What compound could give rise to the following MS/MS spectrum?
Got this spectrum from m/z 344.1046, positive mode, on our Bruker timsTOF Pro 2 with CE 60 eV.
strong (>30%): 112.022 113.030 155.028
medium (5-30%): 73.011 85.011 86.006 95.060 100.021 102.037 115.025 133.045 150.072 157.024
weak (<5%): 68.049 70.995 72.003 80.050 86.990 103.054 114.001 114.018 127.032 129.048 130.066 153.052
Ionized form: [M+H]+
What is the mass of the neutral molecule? 343.0966
State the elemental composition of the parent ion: C15H17F3N3OS+
Base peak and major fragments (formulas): 155.028 C6H7N2OS+; 133.045 C9H6F+; 130.066 C9H8N+; 127.032 C5H7N2S+; 113.030 C5H7NS+; 112.022 C5H6NS+; 100.021 C4H6NS+; 86.006 C3H4NS+
What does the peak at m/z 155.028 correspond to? C6H7N2OS+
What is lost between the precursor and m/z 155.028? C9H10F3N
Predicted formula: C15H16F3N3OS
Degree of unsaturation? 8
Functional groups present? urea; benzene ring; thiazole; trifluoromethyl
Assigned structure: c1ccc(C(F)(F)F)c(CCNC(=O)NCc2scnc2C)c1
